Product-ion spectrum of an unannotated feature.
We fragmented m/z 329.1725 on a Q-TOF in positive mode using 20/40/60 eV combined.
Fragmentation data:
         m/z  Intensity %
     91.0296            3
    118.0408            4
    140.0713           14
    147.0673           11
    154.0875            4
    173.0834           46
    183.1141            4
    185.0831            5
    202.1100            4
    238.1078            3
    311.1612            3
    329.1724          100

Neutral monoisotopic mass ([M+H]+): 329.1725 - 1.0073 = 328.1652 Da
Even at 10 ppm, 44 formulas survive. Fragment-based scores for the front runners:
C16H20N6O2 +1.4 ppm, 100%
C13H21FN6O3 -2.1 ppm, 97%
C14H25N4O3P -3.7 ppm, 95%
C11H21ClN10 +4.0 ppm, 89%
Fragment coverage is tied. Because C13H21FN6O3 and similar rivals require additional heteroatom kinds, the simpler C16H20N6O2 is chosen (+1.4 ppm; RDBE 10).
Candidate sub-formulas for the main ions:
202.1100 C10H12N5+, loss of C6H9NO2
185.0831 C10H9N4+, loss of C6H12N2O2
173.0834 C9H9N4+, loss of C7H12N2O2
154.0875 C8H12NO2+, loss of C8H9N5
147.0673 C7H7N4+, loss of C9H14N2O2
140.0713 C7H10NO2+, loss of C9H11N5
118.0408 C6H4N3+, loss of C10H17N3O2
Identified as Cc1cc(C#N)nc(N2CC(N3CC(C(=O)N(C)C)CC3=O)C2)n1 (molecular formula C16H20N6O2).
Some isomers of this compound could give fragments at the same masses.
